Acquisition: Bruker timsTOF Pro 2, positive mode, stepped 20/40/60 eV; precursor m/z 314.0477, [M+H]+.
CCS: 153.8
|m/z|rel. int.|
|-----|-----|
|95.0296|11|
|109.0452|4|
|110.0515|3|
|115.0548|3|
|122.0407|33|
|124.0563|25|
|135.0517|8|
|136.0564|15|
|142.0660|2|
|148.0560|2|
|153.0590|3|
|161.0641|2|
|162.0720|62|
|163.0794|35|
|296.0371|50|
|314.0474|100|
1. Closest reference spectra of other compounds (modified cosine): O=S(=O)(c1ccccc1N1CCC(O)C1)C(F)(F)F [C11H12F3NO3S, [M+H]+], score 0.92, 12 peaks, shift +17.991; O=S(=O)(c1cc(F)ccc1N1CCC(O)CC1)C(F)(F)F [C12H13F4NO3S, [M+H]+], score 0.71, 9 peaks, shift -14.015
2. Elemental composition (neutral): C11H11F4NO3S
3. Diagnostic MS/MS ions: 109.0452 = fluorobenzyl
4. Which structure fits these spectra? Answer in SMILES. O=S(=O)(c1cc(F)ccc1N1CCC(O)C1)C(F)(F)F
